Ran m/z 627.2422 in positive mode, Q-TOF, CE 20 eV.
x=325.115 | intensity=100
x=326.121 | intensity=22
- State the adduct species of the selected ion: [2M+Na]+
- Neutral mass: 302.1267
- MolecularFormula: C16H18N2O4
